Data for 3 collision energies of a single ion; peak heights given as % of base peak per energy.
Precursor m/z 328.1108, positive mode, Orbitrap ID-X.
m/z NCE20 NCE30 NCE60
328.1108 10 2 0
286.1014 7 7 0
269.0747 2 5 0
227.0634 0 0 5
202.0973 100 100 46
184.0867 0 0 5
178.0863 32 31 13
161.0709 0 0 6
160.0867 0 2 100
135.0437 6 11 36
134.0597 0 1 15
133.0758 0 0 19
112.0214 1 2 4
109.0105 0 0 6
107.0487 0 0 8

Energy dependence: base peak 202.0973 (C11H12N3O+) at low CE -> 160.0867 (C9H10N3+) at high CE.
The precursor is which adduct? [M+H]+
Suggest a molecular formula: C17H17N3O2S
Translate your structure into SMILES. CC(=O)Nc1ccc(C2=NN(C(C)=O)C(c3cccs3)C2)cc1
